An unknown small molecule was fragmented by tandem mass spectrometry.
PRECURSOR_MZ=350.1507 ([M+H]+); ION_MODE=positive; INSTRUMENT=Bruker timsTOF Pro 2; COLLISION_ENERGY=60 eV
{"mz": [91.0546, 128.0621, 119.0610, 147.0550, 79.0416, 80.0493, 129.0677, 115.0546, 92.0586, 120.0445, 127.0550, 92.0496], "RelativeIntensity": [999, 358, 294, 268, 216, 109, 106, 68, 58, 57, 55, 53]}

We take [M+H]+, so the intact neutral weighs 350.1507 - 1.0073 = 349.1434 Da.
10 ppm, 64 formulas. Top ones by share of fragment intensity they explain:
C17H20FN3O4 -1.0 ppm, 100%
C11H21FN7O3P +1.9 ppm, 100%
C20H19N3O3 +2.2 ppm, 100%
C14H20N7O2P +5.2 ppm, 100%
Fragment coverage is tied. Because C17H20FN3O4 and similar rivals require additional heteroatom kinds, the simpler C20H19N3O3 is chosen (+2.2 ppm; RDBE 13).
My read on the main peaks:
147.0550 C8H7N2O+, loss of C12H13NO2
128.0621 C10H8+, loss of C10H12N3O3
119.0610 C7H7N2+, loss of C13H13NO3
91.0546 C7H7+, loss of C13H13N3O3
79.0416 C5H5N+, loss of C15H15N2O3
This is {3-phenyl-1-[5-(pyridin-4-yl)-1,2-oxazole-3-carbonyl]pyrrolidin-3-yl}methanol (C20H19N3O3): c1cc(-c2cc(C(=O)N3CCC(CO)(c4ccccc4)C3)no2)ccn1
